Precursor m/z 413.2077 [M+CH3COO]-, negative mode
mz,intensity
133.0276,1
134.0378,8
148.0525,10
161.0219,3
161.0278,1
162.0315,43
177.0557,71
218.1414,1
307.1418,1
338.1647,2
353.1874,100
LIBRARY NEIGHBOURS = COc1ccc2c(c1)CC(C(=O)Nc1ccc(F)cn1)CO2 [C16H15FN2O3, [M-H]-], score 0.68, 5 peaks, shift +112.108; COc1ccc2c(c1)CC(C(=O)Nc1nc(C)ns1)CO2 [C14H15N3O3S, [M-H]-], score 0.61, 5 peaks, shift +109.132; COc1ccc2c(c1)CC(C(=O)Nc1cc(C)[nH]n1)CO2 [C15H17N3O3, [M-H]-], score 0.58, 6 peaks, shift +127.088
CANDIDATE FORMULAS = C18H30ClF3O (+0.3 ppm), C21H26N2O3 (-1.4 ppm), C20H31ClO3 (-6.6 ppm); 45 CHNOPSFCl formulas within 10 ppm
FORMULA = C21H26N2O3
PRECURSOR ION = C23H29N2O5-
SMILES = COc1ccc2c(c1)CC(C(=O)Nc1ccc(CCN(C)C)cc1)CO2
NAME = N-{4-[2-(dimethylamino)ethyl]phenyl}-6-methoxy-3,4-dihydro-2H-1-benzopyran-3-carboxamide
INSTRUMENT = Bruker timsTOF Pro 2
COLLISION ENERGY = stepped 20/40/60 eV
CCS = 223.2
